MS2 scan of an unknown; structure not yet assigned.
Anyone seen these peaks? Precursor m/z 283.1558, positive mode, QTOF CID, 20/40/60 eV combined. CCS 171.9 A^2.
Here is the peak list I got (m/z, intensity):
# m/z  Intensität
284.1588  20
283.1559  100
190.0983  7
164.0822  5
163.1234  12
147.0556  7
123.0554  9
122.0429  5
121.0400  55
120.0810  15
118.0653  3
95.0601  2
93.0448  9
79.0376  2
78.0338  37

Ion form [M+H]+; neutral M computed as 283.1558 - 1.0073 = 282.1485.
Accurate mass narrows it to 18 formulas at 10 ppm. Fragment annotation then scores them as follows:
C16H18N4O +1.6 ppm, 85%
C13H19FN4O2 -2.4 ppm, 86%
C14H23N2O2P -4.2 ppm, 78%
C15H23ClN2O -4.8 ppm, 75%
C9H15FN10 +7.1 ppm, 42%
Tied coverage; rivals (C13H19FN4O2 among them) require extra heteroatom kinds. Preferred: C16H18N4O, +1.6 ppm, RDBE 10.
Breaking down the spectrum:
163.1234 C10H15N2+, loss of C6H4N2O
147.0556 C8H7N2O+, loss of C8H12N2
123.0554 C6H7N2O+, loss of C10H12N2
121.0400 C6H5N2O+, loss of C10H14N2
120.0810 C8H10N+, loss of C8H9N3O
93.0448 C5H5N2+, loss of C11H14N2O
78.0338 C5H4N+, loss of C11H15N3O
Which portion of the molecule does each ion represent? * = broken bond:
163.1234 *N1CCN(c2ccccc2)CC1
123.0554 *C(=O)c1cnccc1N
121.0400 *C(=O)c1cnccc1N
93.0448 *c1cnccc1N
The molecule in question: 3-(4-phenylpiperazine-1-carbonyl)pyridin-4-amine (C16H18N4O), SMILES Nc1ccncc1C(=O)N1CCN(c2ccccc2)CC1.
